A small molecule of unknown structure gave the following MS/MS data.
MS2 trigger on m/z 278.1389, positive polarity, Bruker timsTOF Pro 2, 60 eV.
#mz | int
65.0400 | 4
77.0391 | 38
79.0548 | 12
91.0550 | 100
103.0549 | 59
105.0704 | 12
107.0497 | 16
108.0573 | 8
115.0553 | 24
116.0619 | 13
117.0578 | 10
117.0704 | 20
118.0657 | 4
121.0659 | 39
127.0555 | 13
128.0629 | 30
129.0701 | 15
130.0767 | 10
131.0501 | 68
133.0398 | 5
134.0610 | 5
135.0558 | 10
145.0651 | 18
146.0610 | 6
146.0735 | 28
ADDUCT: [M+H]+
FORMULA: C15H19NO4
SMILES: COc1ccccc1C1(CNC(=O)C(C)C(=O)O)CC1
